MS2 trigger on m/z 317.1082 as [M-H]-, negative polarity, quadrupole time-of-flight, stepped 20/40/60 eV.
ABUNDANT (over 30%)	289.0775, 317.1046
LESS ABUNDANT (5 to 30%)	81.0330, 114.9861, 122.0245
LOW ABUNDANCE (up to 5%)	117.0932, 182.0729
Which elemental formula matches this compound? C15H18N4O2S. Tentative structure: CS(=O)c1nncn1CC(=O)NC1(c2ccccc2)CCC1.
